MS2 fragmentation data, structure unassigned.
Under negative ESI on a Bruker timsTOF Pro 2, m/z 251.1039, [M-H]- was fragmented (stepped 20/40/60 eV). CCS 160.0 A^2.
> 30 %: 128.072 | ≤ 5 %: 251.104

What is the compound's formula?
C12H16N2O4
Molecular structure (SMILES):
C1CCCN(C(=O)Cc2cc(C)on2)C1C(=O)O
